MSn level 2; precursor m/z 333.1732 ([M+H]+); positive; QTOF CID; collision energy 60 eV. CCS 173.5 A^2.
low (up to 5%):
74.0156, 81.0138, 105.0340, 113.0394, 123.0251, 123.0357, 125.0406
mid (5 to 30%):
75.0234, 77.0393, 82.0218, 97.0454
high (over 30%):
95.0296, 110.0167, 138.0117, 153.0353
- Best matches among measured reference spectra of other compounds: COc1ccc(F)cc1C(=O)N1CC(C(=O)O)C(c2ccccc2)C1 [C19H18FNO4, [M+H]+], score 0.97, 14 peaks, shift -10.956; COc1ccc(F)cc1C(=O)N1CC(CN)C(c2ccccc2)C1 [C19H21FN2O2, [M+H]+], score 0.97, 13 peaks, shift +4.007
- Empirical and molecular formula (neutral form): C17H21FN4O2
- Assign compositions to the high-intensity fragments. 153.0353 C8H6FO2+, 97.0454 C6H6F+, 95.0296 C6H4F+
- Give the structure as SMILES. c1(C2CCN(C(=O)c3cc(F)ccc3OC)CC2)nncn1CC
- Structure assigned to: 4-(4-ethyl-4H-1,2,4-triazol-3-yl)-1-(5-fluoro-2-methoxybenzoyl)piperidine
